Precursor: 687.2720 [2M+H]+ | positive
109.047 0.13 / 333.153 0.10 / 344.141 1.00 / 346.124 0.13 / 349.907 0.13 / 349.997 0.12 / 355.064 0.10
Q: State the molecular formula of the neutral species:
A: C18H18FN3O3
Q: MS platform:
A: Bruker timsTOF Pro 2
Q: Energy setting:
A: 40 eV
Q: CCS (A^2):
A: 237.4
